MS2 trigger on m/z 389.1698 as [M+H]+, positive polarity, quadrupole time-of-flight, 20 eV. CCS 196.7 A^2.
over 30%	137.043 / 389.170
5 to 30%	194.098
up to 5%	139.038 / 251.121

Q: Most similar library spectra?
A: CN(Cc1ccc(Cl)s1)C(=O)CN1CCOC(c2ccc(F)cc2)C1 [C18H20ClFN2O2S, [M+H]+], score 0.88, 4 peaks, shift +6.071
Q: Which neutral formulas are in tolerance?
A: C21H25FN2O2S (+1.1 ppm), C17H31ClF2O3S (-6.5 ppm), C17H29Cl2F3N2 (-8.9 ppm); 112 CHNOPSFCl formulas within 10 ppm
Q: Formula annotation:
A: C21H25FN2O2S
Q: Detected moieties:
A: amide; tertiary amine; thioether; benzene ring; morpholine; aryl fluoride
Q: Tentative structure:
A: CSc1ccc(CN(C)C(=O)CN2CCOC(c3ccc(F)cc3)C2)cc1
